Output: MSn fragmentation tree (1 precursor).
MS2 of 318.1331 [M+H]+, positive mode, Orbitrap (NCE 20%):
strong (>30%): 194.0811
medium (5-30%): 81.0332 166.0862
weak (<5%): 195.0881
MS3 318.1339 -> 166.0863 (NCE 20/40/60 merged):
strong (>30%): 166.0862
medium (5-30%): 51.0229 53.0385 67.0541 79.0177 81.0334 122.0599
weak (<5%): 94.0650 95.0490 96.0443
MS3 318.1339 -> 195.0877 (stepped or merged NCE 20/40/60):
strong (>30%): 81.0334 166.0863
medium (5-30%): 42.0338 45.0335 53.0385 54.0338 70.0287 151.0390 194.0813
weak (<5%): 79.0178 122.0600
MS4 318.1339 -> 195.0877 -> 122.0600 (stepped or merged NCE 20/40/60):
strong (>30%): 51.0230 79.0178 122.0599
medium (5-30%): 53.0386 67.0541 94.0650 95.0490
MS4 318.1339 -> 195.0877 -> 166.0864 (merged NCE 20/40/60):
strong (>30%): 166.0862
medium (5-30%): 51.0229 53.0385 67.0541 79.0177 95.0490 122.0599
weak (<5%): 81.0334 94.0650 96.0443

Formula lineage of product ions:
C17H20NO5+ -(C8H8O3)-> C9H12NO2+
C17H20NO5+ -(C7H7O2)-> C10H13NO3+ -(C3H5O2)-> C7H8NO+
C17H20NO5+ -(C7H7O2)-> C10H13NO3+ -(CHO)-> C9H12NO2+
Chemical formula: C17H19NO5. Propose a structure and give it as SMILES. COc1ccccc1OCc1ccc(C(=O)N2CCOCC2)o1.
